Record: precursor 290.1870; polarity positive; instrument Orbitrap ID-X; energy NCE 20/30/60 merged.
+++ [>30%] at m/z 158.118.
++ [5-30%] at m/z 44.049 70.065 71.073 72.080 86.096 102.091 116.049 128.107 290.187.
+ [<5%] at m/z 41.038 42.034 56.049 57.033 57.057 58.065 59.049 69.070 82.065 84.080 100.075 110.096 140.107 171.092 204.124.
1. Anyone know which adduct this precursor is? [M+H]+
2. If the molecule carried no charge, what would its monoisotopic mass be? 289.1790
3. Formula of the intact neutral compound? C16H23N3O2
4. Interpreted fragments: 158.118 C8H16NO2+, 128.107 C7H14NO+, 116.049 C8H6N+, 102.091 C5H12NO+, 86.096 C5H12N+, 72.080 C4H10N+, 70.065 C4H8N+, 44.049 C2H6N+
5. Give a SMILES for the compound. CC1COCC(CO)(CNCc2ccc(C#N)cc2)N1C
